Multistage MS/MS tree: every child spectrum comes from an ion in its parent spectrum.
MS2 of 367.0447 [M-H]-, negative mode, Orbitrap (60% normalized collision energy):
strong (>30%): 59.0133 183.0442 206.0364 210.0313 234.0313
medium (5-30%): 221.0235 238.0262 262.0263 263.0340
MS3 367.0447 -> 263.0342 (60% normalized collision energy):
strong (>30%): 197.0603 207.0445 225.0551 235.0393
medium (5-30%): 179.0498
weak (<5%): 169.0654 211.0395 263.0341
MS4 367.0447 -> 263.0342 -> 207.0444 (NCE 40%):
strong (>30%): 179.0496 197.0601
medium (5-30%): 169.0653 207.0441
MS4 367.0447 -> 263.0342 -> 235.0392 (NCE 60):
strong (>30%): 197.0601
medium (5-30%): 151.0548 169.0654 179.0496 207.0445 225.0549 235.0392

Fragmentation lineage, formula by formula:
C19H11O8- -(C3H4O4)-> C16H7O4- -(C2O2)-> C14H7O2-
C19H11O8- -(C3H4O4)-> C16H7O4- -(CO)-> C15H7O3-
formula: C19H12O8
smiles: CC(=O)Oc1cccc2c1C(=O)c1c(OC(C)=O)cc(C(=O)O)cc1C2=O
name: Diacerein
